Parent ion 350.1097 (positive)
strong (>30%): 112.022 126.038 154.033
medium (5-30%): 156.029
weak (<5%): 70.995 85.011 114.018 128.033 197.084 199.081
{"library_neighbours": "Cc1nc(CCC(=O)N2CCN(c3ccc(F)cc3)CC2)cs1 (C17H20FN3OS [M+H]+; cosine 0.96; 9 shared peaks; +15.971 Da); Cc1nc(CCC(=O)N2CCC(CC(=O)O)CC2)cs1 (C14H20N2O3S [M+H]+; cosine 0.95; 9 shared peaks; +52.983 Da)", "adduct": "[M+H]+", "formula": "C17H20ClN3OS", "fragments": "197.084 C10H14ClN2+; 154.033 C7H8NOS+; 126.038 C6H8NS+; 112.022 C5H6NS+", "smiles": "Cc1nc(CCC(=O)N2CCN(c3ccc(Cl)cc3)CC2)cs1", "name": "1-[4-(4-chlorophenyl)piperazin-1-yl]-3-(2-methyl-1,3-thiazol-4-yl)propan-1-one", "instrument": "Bruker timsTOF Pro 2", "collision_energy": "40 eV", "ccs": "188.1"}
